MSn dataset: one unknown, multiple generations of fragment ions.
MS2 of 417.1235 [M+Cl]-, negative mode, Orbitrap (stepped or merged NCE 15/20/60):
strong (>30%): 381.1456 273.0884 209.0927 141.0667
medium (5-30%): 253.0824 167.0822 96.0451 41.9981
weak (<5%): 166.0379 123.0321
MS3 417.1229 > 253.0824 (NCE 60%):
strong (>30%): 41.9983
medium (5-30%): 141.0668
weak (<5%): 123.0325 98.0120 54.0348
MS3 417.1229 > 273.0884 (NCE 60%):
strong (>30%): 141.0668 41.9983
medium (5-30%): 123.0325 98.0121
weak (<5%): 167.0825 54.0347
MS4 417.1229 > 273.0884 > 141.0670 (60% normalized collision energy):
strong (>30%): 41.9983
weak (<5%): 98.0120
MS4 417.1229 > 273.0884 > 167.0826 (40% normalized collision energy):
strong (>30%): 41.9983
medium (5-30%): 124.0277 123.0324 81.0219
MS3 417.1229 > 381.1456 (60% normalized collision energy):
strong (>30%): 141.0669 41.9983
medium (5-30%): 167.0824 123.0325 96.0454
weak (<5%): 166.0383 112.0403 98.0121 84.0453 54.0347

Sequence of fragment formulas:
C18H23ClFN2O6- -(C7H10ClFO)-> C11H13N2O5-
C18H23ClFN2O6- -(C4H10ClFO2)-> C14H13N2O4- -(C8H4O2)-> C6H9N2O2-
C18H23ClFN2O6- -(C4H10ClFO2)-> C14H13N2O4- -(C6H2O2)-> C8H11N2O2-
C18H23ClFN2O6- -(ClH)-> C18H22FN2O6-
Formula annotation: C18H23FN2O6
Compound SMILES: CC(C)C(NC(=O)OCc1ccccc1)C(=O)NC(CC(=O)O)C(=O)CF
